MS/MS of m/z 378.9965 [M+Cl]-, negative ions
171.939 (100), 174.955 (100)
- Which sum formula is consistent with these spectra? C15H13BrN4O
- SMILES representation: N#Cc1cc(N2CCC(Oc3ccncc3Br)C2)ccn1
- Instrument: Orbitrap ID-X
- Energy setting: 15% (normalized)
